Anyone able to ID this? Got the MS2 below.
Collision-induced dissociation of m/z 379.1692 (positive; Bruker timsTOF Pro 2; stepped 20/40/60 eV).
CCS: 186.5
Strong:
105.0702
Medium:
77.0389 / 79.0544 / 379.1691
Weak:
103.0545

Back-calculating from [M+H]+, 379.1692 - 1.0073 yields a neutral mass of 378.1619 Da.
96 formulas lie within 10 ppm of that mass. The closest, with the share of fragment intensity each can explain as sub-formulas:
C27H22O2 -0.1 ppm, 100%
C19H23F5O2 +0.3 ppm, 100%
C19H26N2O4S +1.6 ppm, 100%
C20H22N6S -2.0 ppm, 100%
C19H26N2O4S and C27H22O2 tie on the fragments. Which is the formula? C19H26N2O4S (+1.6 ppm, RDBE 8).
Fragment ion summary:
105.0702 C8H9+, loss of C11H18N2O4S
103.0545 C8H7+, loss of C11H20N2O4S
79.0544 C6H7+, loss of C13H20N2O4S
77.0389 C6H5+, loss of C13H22N2O4S; phenyl
Confirmed: CCN(C(=O)C1CC(=O)N(Cc2ccc(C)cc2)C1)C1CCS(=O)(=O)C1 (C19H26N2O4S).
